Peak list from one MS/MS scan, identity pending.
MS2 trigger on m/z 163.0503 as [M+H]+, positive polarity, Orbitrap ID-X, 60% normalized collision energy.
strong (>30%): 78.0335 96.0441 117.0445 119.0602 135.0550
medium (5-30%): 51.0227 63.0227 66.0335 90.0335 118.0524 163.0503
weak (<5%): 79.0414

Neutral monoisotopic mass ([M+H]+): 163.0503 - 1.0073 = 162.0430 Da
Only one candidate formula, C8H6N2O2, falls inside +/-5 ppm (+0.6 ppm; RDBE 7).
Identify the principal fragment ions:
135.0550 C7H7N2O+, loss of carbon monoxide (CO)
119.0602 C7H7N2+, loss of carbon dioxide (CO2)
118.0524 C7H6N2+, loss of CHO2
117.0445 C7H5N2+, loss of formic acid (or H2O + CO) (CH2O2)
This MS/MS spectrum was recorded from O=C(O)c1ccn2ccnc2c1, which has the formula C8H6N2O2.
